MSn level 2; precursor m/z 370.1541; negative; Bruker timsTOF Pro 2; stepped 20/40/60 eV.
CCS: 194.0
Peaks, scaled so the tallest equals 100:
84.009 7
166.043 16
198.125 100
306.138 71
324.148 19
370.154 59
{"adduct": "[M+HCOO]-", "formula": "C16H24ClN3O2", "smiles": "O=C(NCC(O)Cc1cccc(Cl)c1)NCC1CCNCC1", "name": "1-[3-(3-chlorophenyl)-2-hydroxypropyl]-3-[(piperidin-4-yl)methyl]urea"}
